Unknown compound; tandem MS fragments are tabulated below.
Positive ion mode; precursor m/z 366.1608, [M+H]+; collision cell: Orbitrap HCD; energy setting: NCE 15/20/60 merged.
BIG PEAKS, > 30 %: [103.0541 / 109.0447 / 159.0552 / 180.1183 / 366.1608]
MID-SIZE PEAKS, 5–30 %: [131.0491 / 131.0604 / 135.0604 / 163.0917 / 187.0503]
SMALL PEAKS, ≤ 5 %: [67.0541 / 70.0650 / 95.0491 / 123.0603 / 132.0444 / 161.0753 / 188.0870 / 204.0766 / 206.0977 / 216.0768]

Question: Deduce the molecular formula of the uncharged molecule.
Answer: C21H20FN3O2
Question: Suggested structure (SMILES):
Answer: O=C(Cc1n[nH]c(=O)c2ccccc12)N1CCCC1Cc1ccc(F)cc1
